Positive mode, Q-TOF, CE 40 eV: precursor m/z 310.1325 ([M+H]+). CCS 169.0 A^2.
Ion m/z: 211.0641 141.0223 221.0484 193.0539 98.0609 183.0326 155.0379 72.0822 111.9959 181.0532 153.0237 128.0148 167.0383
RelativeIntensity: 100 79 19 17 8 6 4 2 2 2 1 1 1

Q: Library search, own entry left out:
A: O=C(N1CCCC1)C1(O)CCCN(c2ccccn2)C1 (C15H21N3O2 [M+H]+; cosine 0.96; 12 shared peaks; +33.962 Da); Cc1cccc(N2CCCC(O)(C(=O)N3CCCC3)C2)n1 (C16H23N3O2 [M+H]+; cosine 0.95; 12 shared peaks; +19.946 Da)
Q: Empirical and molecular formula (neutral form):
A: C15H20ClN3O2
Q: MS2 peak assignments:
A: 221.0484 C11H10ClN2O+; 211.0641 C10H12ClN2O+; 193.0539 C10H10ClN2+; 141.0223 C6H6ClN2+; 98.0609 C5H8NO+
Q: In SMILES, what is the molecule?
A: O=C(N1CCCC1)C1(O)CCCN(c2ccc(Cl)cn2)C1
